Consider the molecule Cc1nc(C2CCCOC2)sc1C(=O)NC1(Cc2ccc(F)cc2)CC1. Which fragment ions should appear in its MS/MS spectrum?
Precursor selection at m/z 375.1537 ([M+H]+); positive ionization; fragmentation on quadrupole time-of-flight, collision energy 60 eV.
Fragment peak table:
109.0457 46 C7H6F+
112.0227 100
137.0301 49
138.0377 40 C7H8NS+
150.0378 56
164.0538 31
166.0637 41
